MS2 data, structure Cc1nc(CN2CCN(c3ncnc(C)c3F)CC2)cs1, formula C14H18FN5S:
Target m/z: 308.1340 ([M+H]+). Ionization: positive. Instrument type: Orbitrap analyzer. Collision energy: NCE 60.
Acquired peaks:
BIG PEAKS, > 30 %: 70.9946 112.0211 [C5H6NS+]
MID-SIZE PEAKS, 5–30 %: 44.9792 127.0663 154.0771 [C7H9FN3+]
SMALL PEAKS, ≤ 5 %: 130.0318 180.0927 [C9H11FN3+]
